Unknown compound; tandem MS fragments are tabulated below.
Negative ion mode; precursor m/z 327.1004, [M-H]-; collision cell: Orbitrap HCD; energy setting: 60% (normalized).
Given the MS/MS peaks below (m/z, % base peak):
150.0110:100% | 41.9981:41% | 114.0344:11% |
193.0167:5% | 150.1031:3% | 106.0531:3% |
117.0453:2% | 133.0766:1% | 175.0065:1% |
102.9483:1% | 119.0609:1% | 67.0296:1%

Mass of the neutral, [M-H]- basis: 327.1004 + 1.0073 = 328.1077 Da
Elemental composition C17H17ClN4O (-4.3 ppm, RDBE 11), picked from 34 formulas within 5 ppm.
Working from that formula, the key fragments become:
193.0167 C9H6ClN2O-, loss of C8H10N2
150.0110 C8H5ClN-, loss of C9H11N3O
114.0344 C8H4N-, loss of C9H12ClN3O
41.9981 CNO-, loss of C16H16ClN3; cyanate
Best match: O=C(c1cc2cc(Cl)ccc2[nH]1)N1CCCCC1c1ncc[nH]1 [C17H17ClN4O]
